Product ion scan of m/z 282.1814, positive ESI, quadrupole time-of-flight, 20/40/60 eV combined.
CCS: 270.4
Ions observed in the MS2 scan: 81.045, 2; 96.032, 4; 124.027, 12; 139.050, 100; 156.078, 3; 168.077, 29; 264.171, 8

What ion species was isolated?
[M+H]+
Deduce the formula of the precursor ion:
C14H24N3O3+
Predicted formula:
C14H23N3O3
Count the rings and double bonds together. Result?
5
Elucidated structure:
COc1cc(C(=O)NCC2(O)CCCC2(C)C)nn1C
